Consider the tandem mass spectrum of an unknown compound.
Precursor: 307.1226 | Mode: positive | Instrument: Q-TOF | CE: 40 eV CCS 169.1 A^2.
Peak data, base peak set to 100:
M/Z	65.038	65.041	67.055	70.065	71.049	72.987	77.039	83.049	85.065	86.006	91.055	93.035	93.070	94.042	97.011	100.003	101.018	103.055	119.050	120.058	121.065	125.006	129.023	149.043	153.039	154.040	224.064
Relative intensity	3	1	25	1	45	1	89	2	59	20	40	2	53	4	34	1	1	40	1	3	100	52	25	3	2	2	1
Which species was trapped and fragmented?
[M+H]+
What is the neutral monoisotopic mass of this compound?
306.1150
Precursor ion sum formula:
C14H19N4O2S+
Formula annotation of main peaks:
129.023 C3H5N4S+; 121.065 C8H9O+; 103.055 C8H7+; 93.070 C7H9+; 91.055 C7H7+; 85.065 C5H9O+; 77.039 C6H5+; 71.049 C4H7O+
Propose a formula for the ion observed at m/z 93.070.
C7H9+
Assign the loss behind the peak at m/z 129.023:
C11H14O2
Diagnostic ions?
77.039 = phenyl
Formula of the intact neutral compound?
C14H18N4O2S
Rings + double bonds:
8
What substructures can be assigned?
thioether, benzene ring
Which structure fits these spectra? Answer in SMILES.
c1ccc(OCCSc2nnnn2CC2CCCO2)cc1
